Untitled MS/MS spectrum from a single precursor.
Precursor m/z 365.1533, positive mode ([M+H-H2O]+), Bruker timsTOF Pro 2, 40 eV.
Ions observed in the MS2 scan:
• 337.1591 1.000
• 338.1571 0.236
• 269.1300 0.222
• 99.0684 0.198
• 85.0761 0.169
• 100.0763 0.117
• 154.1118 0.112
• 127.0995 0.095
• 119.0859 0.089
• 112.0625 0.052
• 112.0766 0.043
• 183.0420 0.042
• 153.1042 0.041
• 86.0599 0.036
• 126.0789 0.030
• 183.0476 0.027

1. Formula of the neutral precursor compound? C18H26N2O5S
2. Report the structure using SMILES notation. CC(C)c1ccc(S(=O)(=O)N2CCN(C(=O)CCCC(=O)O)CC2)cc1
